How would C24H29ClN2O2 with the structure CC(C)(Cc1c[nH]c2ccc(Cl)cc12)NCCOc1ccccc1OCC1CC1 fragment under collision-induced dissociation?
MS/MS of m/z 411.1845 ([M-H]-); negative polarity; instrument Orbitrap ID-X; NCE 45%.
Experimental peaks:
'108.0215','100'
'109.0294','5'
'163.0191','19'
'163.0763','35'
'176.0270','4'
'195.0084','9'
'204.0580','8'
'247.0998','58'
